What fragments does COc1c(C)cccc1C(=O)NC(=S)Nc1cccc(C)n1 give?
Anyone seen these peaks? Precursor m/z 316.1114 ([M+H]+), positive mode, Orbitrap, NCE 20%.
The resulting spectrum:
{"peaks": [
  {"x": 149.0596, "i": 38, "annotation": "C9H9O2+"},
  {"x": 151.0323, "i": 100, "annotation": "C7H7N2S+"},
  {"x": 166.0863, "i": 23, "annotation": "C9H12NO2+"},
  {"x": 316.1116, "i": 9, "annotation": "C16H18N3O2S+"}
]}
